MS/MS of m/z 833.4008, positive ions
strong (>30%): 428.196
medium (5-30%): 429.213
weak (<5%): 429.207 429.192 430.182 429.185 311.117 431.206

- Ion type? [2M+Na]+
- Give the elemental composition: C24H27N3O3
- SMILES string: O=C(NCc1cccc(C(=O)N2CCCCC2)c1)c1cccc(NC(=O)C2CC2)c1
- Which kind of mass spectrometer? Bruker timsTOF Pro 2
- CE: 60 eV
- Collision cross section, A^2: 283.3
